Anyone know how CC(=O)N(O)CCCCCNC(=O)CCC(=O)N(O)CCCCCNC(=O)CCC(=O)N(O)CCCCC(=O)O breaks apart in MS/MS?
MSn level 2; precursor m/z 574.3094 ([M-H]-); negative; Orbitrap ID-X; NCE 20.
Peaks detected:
59.0137 27
98.0247 14
132.0665 16
181.0980 64
199.1083 60
217.1188 79
241.1186 65
259.1288 92
314.1706 20
332.1810 63
399.2220 3
441.2336 26
459.2442 47
574.3079 100
